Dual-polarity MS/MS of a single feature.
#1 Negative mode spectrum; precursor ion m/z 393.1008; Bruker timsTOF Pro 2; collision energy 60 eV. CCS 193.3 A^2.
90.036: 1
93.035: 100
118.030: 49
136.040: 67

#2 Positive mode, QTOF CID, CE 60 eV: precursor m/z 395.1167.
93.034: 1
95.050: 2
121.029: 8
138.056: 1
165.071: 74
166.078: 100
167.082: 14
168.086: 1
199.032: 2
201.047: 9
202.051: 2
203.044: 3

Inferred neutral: 394.1081 from 393.1008 as [M-H]-; 394.1094 from 395.1167 as [M+H]+
formula	C22H19ClN2O3
fragments	from the [M-H]- precursor, 136.040 C7H6NO2-; 118.030 C7H4NO-; 93.035 C6H5O-
smiles	NC(=O)c1ccc(OCC(=O)NC(c2ccccc2)c2ccc(Cl)cc2)cc1
